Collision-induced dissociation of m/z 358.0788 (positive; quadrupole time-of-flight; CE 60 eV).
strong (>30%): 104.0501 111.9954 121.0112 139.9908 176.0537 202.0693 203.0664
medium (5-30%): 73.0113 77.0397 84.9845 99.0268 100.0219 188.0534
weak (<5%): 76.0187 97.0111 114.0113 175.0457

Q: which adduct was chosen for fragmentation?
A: [M+H]+
Q: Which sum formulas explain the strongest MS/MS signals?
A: 202.0693 C12H12NS+; 188.0534 C11H10NS+; 176.0537 C10H10NS+; 111.9954 C5H3ClN+; 100.0219 C4H6NS+; 77.0397 C6H5+
Q: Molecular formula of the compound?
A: C18H16ClN3OS
Q: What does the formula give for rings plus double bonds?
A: 12
Q: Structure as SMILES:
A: Cc1nc(-c2ccccc2)sc1C(C)NC(=O)c1ccncc1Cl
